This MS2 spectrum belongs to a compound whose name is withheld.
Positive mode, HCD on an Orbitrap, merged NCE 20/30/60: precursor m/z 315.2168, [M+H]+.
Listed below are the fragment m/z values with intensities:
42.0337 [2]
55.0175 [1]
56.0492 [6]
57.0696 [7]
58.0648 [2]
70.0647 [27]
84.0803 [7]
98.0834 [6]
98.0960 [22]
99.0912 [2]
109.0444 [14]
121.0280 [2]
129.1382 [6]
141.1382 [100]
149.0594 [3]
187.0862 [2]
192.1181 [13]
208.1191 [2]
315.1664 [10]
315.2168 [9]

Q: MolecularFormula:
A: C18H26N4O
Q: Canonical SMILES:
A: Cc1ccc(-c2noc(CCN3CCN(C(C)C)CC3)n2)cc1
